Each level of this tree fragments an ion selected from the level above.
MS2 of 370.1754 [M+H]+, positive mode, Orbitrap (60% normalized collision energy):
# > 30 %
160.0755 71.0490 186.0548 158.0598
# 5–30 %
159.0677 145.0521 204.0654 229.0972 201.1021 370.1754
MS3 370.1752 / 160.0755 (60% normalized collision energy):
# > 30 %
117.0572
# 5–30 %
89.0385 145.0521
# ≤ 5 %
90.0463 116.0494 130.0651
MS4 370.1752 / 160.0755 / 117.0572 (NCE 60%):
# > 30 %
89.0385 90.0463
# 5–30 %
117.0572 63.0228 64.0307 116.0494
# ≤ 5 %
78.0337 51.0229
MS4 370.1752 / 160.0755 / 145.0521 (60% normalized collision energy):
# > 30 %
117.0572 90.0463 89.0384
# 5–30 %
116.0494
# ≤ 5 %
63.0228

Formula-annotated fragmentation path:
C20H24N3O4+, minus C10H14N2O3 gives C10H10NO+, minus C2H3O gives C8H7N+
C20H24N3O4+, minus C10H14N2O3 gives C10H10NO+, minus CH3 gives C9H7NO+
Formula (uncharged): C20H23N3O4. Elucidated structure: COc1ccc2nccc(C(=O)N3CCN(C(=O)C4CCCO4)CC3)c2c1.
